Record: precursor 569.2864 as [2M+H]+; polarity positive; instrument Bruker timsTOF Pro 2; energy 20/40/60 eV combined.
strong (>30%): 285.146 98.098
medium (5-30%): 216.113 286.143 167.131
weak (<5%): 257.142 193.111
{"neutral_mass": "284.1386", "formula": "C14H16N6O", "fragments": "285.146 C14H17N6O+, 216.113 C12H14N3O+, 98.098 C6H12N+", "groups": "amide; nitrile; piperidine", "smiles": "N#Cc1c[nH]c(C(=O)N2CCC(Cn3ccnn3)CC2)c1"}
